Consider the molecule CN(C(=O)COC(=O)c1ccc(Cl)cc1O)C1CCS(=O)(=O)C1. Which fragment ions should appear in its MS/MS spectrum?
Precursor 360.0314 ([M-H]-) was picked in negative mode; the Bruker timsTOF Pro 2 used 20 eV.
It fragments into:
(360.031 100) C14H15ClNO6S-
(242.022 65) C10H9ClNO4-
(182.986 42) C8H4ClO3-
(170.985 31) C7H4ClO3-
(210.980 21) C9H4ClO4-
(184.017 21) C8H7ClNO2-
(166.991 17) C8H4ClO2-
(154.991 10) C7H4ClO2-
(204.034 10) C7H10NO4S-
(185.000 5) C8H6ClO3-
CCS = 175.7
